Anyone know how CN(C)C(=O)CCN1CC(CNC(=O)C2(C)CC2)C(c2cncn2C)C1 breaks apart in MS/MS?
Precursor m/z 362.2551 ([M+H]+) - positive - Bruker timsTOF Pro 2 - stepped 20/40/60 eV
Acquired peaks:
- (83.0517,4.9)
- (95.0611,17.4)
- (133.0772,8.5)
- (135.0929,7.1)
- (147.0929,9.5)
- (164.1194,3.6)
- (176.1194,20.2)
- (246.1609,4.5)
- (275.1876,59.1)
- (362.2557,100.0)
CCS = 193.3
